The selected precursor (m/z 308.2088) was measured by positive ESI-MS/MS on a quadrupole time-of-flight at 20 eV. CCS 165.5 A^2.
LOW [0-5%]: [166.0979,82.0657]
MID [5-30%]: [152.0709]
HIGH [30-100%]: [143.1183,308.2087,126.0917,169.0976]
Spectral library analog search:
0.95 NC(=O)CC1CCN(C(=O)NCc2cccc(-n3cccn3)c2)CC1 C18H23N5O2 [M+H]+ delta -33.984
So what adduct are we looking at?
[M+H]+
Possible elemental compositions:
C15H25N5O2 (+2.3 ppm), C10H26ClN9 (+5.1 ppm), C14H29NO6 (+6.6 ppm), C12H29N5O2S (-8.7 ppm), C10H23F2N9 (-9.5 ppm); 9 CHNOPSFCl formulas within 10 ppm
Suggest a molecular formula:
C15H25N5O2
Assign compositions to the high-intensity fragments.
169.0976 C8H13N2O2+; 166.0979 C8H12N3O+; 152.0709 C8H10NO2+; 143.1183 C7H15N2O+; 126.0917 C7H12NO+
Calc. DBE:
6
Structure, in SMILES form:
Cc1[nH]ncc1CCCNC(=O)N1CCC(CC(N)=O)CC1
